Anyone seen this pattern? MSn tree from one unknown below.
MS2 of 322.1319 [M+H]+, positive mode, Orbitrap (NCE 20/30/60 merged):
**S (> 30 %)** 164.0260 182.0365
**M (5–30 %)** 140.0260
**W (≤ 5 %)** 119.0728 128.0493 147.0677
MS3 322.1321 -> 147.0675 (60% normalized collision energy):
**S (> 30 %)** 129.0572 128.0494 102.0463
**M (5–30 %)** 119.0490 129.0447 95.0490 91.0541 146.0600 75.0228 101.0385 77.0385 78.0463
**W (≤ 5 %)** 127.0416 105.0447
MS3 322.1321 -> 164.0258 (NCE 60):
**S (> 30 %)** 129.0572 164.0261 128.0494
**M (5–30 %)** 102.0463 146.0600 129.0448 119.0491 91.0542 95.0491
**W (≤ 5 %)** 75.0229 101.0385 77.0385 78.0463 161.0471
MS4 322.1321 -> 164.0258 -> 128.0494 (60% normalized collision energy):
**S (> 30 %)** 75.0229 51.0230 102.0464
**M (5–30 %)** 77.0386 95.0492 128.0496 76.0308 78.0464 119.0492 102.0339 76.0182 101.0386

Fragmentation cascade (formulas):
C16H21ClN3O2+ -(C7H14N2O2)-> C9H7ClN+ -(ClH)-> C9H6N+
Formula	C16H20ClN3O2
Smiles	CCNc1ccc(Cl)cc1C(=O)N1CCN(C2CC2)C(=O)C1
